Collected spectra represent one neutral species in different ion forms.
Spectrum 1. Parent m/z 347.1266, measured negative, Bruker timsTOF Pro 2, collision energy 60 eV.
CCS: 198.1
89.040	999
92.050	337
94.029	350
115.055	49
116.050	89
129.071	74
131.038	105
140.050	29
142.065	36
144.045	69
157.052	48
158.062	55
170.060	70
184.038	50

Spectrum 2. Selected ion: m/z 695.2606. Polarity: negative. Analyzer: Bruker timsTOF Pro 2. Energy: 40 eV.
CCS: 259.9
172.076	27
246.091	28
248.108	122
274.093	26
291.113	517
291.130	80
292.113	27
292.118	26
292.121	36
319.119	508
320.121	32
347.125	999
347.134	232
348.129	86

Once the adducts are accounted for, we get 348.1339 from 347.1266 as [M-H]-; 348.1339 from 695.2606 as [2M-H]-.
- Top-ranked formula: C18H16N6O2
- For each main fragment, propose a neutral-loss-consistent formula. from the [M-H]- precursor, 170.060 C11H8NO-, 116.050 C8H6N-, 94.029 C5H4NO-, 92.050 C6H6N-, 89.040 C7H5-
- Deduced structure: O=C(NC1CCN(c2ccccc2)C1=O)c1ccc(-c2nnn[nH]2)cc1
